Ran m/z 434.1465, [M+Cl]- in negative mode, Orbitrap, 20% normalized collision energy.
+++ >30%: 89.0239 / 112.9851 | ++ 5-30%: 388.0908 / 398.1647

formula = C19H24F3N3O3
smiles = CC(C)N(CC(N)=O)C(=O)C1CCN(C(=O)c2ccc(C(F)(F)F)cc2)CC1
